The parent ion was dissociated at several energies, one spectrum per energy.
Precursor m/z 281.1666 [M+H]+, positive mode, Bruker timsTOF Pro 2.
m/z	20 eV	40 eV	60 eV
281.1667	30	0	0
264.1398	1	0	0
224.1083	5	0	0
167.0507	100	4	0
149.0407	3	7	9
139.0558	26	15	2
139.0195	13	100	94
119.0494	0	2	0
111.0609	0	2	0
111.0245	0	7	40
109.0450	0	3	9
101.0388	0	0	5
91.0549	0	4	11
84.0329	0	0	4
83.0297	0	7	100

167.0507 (C9H8FO2+) rules the low-energy spectrum, and 83.0297 (C5H4F+) rules the high-energy one.
1. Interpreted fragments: 167.0507 C9H8FO2+; 139.0558 C8H8FO+; 139.0195 C7H4FO2+; 111.0245 C6H4FO+; 83.0297 C5H4F+
2. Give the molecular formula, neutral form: C15H21FN2O2
3. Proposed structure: CCOc1c(F)cccc1C(=O)N1CC(C)NC(C)C1
